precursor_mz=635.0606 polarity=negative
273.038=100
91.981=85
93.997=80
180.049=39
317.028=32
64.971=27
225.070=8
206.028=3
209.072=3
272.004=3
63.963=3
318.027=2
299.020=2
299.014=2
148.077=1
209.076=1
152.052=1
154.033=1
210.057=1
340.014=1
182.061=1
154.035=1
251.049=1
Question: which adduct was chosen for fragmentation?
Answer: [2M-H]-
Question: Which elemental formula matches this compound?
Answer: C11H14N2O5S2
Question: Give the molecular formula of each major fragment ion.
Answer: 206.028 C10H8NO2S-, 180.049 C9H10NOS-, 93.997 CH4NO2S-, 91.981 CH2NO2S-, 64.971 HO2S-
Question: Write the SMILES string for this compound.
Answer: CNS(=O)(=O)c1csc(C(=O)N2CCCC2C(=O)O)c1
Question: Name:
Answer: (2R)-1-[4-(methylsulfamoyl)thiophene-2-carbonyl]pyrrolidine-2-carboxylic acid
Question: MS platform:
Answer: Bruker timsTOF Pro 2
Question: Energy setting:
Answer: 60 eV
Question: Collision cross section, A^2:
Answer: 224.0
